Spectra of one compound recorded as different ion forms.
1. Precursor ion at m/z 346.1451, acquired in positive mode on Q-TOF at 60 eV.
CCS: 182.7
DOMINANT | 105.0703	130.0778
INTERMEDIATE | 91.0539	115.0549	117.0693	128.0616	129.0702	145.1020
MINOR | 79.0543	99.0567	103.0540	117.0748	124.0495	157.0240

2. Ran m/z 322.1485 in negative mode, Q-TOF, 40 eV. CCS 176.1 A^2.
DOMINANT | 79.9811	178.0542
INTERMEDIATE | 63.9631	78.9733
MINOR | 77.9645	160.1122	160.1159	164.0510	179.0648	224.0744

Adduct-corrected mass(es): 323.1559 from 346.1451 as [M+Na]+, 323.1558 from 322.1485 as [M-H]-.
formula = C17H25NO3S
fragments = from the [M-H]- precursor, 178.0542 C6H12NO3S-; 79.9811 H2NO2S-; 78.9733 HNO2S-; 63.9631 O2S-
smiles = Cc1ccccc1C(NS(=O)(=O)CC1CCOCC1)C1CC1
name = N-[cyclopropyl(2-methylphenyl)methyl]-1-(oxan-4-yl)methanesulfonamide
